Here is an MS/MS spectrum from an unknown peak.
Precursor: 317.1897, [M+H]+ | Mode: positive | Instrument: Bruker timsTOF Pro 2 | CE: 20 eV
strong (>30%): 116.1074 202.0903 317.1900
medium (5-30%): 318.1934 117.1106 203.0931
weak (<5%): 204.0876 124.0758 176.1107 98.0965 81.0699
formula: C15H28N2O3S
smiles: CCS(=O)C1CCCCC1NC(=O)N1CCCC(CO)C1
